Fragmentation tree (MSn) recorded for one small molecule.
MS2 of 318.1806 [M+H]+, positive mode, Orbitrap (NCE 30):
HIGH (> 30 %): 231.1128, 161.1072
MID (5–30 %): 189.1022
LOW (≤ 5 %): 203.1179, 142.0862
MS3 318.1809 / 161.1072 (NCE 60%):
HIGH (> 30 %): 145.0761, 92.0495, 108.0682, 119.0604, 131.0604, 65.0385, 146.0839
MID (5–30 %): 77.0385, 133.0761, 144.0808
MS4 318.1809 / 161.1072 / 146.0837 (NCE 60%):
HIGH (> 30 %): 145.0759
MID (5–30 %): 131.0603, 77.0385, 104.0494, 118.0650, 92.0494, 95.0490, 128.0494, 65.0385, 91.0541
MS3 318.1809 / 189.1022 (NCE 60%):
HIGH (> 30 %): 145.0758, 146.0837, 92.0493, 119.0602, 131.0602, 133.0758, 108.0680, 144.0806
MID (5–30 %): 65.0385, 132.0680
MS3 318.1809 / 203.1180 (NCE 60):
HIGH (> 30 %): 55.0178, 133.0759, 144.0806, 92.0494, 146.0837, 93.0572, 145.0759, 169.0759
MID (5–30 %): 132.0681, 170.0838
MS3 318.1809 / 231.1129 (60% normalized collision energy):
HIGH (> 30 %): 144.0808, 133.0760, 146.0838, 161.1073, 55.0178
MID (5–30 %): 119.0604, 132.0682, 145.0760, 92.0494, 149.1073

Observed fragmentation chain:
C17H24N3O3+, minus C7H11NO3 gives C10H13N2+, minus CH3 gives C9H10N2+
C17H24N3O3+, minus C6H11NO2 gives C11H13N2O+
C17H24N3O3+, minus C5H9NO2 gives C12H15N2O+
C17H24N3O3+, minus C4H9NO gives C13H15N2O2+
1. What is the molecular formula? C17H23N3O3
2. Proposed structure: c12ccccc1NC(C)(C)C(=O)N2CCC(=O)N1CCOCC1
3. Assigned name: 3,3-dimethyl-1-[3-(4-morpholinyl)-3-oxopropyl]-3,4-dihydro-2(1H)-quinoxalinone
